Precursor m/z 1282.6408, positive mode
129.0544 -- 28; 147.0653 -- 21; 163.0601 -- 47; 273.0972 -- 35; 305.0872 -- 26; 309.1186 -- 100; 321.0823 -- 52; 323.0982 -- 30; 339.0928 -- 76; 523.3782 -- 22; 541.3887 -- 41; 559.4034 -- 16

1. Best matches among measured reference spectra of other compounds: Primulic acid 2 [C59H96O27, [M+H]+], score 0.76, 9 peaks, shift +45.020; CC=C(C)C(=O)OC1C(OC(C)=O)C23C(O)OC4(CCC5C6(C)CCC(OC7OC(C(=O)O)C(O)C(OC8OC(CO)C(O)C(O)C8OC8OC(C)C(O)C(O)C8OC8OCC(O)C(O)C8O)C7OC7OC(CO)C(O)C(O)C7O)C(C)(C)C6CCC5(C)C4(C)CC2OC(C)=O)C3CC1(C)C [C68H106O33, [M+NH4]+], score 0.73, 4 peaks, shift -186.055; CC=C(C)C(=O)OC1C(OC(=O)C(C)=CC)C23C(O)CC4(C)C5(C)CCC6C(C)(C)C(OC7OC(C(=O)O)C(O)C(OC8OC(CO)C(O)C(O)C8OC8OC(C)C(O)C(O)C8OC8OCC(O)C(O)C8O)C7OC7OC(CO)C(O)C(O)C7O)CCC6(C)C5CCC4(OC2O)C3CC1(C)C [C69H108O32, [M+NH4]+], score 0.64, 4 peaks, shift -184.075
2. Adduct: [M+NH4]+
3. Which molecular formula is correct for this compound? C60H96O28
4. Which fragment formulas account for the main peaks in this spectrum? 541.3887 C34H53O5+, 339.0928 C12H19O11+, 323.0982 C12H19O10+, 321.0823 C12H17O10+, 309.1186 C12H21O9+, 305.0872 C12H17O9+, 163.0601 C6H11O5+, 129.0544 C6H9O3+
5. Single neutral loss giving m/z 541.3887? C26H47NO23
6. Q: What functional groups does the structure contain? carboxylic acid, ester, alcohol, glycoside
7. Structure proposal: CC(=O)OC1C(OC(=O)C(C)C)C2(CO)C(CC1(C)C)C1=CCC3C4(C)CCC(OC5OC(C)C(OC6OC(C(=O)O)C(O)C(OC7OC(CO)C(O)C(O)C7OC7OC(CO)C(O)C(O)C7O)C6O)C(O)C5O)C(C)(C)C4CCC3(C)C1(C)C(O)C2O
8. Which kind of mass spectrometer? Orbitrap ID-X
9. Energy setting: 15% (normalized)
